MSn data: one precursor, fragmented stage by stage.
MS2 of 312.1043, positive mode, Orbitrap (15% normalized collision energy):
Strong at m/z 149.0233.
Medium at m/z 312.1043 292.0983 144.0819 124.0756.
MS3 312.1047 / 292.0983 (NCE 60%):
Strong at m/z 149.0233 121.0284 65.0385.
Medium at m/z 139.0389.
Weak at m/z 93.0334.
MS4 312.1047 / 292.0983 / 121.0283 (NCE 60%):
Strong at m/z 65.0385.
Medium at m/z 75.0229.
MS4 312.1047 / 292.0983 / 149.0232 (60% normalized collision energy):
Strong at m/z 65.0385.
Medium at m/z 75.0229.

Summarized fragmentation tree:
C15H16F2NO4+, minus FH gives C15H15FNO4+, minus C8H10FNO2 gives C7H5O2+
C15H16F2NO4+, minus FH gives C15H15FNO4+, minus C7H10FNO gives C8H5O3+
Q: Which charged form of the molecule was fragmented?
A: [M+H]+
Q: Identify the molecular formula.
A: C15H15F2NO4
Q: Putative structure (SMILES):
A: O=C(O)c1cccc(C(=O)NCC23OCCCC2C3(F)F)c1
